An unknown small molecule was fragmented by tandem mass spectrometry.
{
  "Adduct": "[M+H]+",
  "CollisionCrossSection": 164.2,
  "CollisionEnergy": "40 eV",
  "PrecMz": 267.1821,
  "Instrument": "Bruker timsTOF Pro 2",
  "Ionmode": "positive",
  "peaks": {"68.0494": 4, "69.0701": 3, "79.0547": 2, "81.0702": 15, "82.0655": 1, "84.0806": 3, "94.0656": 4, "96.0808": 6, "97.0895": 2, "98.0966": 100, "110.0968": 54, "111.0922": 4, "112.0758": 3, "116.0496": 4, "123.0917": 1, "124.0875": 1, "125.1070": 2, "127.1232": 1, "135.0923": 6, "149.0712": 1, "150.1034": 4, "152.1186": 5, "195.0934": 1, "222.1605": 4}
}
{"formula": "C13H22N4O2", "groups": "amide, tertiary amine", "smiles": "CCCc1nc(CN(C)C2(C(N)=O)CCCC2)no1"}
